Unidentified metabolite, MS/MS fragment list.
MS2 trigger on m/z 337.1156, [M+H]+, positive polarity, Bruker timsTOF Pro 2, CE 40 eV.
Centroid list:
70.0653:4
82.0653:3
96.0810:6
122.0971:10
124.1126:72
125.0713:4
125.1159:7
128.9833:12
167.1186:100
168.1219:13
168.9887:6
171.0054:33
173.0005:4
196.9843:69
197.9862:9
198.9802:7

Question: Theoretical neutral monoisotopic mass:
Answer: 336.1079
Question: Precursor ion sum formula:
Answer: C15H21N4OS2+
Question: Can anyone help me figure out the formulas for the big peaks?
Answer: 196.9843 C7H5N2OS2+, 171.0054 C6H7N2S2+, 167.1186 C9H15N2O+, 124.1126 C8H14N+, 122.0971 C8H12N+
Question: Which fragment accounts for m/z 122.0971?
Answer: C8H12N+
Question: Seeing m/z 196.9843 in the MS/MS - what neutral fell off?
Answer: C8H16N2
Question: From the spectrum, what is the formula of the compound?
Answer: C15H20N4OS2
Question: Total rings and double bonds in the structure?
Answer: 8
Question: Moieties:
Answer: tertiary amine; urea; piperidine; thiophene; thiazole
Question: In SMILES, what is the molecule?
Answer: Cc1cc2sc(NC(=O)NC3CCN(C4CC4)CC3)nc2s1
